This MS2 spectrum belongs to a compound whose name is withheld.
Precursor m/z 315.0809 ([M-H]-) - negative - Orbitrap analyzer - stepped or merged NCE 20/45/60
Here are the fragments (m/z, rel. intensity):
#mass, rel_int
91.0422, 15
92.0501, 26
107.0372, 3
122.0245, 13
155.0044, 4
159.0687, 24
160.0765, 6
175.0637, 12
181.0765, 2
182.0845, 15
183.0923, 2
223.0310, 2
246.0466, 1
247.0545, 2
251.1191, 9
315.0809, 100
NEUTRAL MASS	316.0882
PRECURSOR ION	C16H15N2O3S-
FRAGMENTS	159.0687 C10H9NO-; 92.0501 C6H6N-; 91.0422 C6H5N-
FORMULA	C16H16N2O3S
RDBE	10
GROUPS	amide, aniline nitrogen, sulfonamide, benzene ring
NAME	N-[4-(anilinosulfonyl)phenyl]cyclopropanecarboxamide
SMILES	c1ccc(NS(=O)(=O)c2ccc(NC(=O)C3CC3)cc2)cc1
